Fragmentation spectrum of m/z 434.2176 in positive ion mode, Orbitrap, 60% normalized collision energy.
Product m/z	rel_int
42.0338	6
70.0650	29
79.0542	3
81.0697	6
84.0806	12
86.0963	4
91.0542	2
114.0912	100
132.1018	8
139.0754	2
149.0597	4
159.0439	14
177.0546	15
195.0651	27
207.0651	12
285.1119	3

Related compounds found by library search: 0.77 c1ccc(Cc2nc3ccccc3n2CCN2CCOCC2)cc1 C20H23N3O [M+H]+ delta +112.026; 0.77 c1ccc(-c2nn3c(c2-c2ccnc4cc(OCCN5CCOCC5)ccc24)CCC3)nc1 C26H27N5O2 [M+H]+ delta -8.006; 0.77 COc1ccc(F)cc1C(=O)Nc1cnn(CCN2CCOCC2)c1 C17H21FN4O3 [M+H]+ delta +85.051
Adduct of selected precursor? [M+H]+
Elemental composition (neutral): C23H31NO7
Superclass/class: Isobenzofuranones
Which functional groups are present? ester; lactone; phenol; methoxy; tertiary amine; benzene ring; morpholine
Molecular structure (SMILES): COc1c(C)c2c(c(O)c1CC=C(C)CCC(=O)OCCN1CCOCC1)C(=O)OC2
Name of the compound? mycophenolate mofetil
